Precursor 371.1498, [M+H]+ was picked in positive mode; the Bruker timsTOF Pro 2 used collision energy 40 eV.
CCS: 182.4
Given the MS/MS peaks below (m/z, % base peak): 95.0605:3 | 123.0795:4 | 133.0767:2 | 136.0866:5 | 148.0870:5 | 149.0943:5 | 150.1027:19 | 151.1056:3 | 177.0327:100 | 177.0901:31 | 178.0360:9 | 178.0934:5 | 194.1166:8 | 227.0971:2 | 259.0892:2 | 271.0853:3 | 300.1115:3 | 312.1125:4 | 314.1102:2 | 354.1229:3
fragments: 312.1125 C15H14F4N3+, 300.1115 C14H14F4N3+, 177.0327 C8H5F4+, 150.1027 C8H12N3+, 148.0870 C8H10N3+, 136.0866 C7H10N3+
formula: C17H18F4N4O
rdbe: 9
smiles: C1(NCc2cc(C(F)(F)F)ccc2F)CCC(=O)NC1c1cnn(C)c1
